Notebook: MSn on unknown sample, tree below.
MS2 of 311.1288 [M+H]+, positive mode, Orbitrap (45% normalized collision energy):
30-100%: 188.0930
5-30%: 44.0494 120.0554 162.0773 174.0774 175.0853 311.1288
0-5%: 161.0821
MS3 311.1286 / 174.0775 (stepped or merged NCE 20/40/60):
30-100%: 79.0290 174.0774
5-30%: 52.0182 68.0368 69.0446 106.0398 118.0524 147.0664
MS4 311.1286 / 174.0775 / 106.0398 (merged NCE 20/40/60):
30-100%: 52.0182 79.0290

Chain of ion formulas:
C12H19N6O2S+, minus C4H11NO2S gives C8H8N5+, minus C3H4N2 gives C5H4N3+
- Which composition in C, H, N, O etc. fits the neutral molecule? C12H18N6O2S
- Can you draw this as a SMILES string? CCCS(=O)(=O)NCCNc1ccc(-n2cccn2)nn1
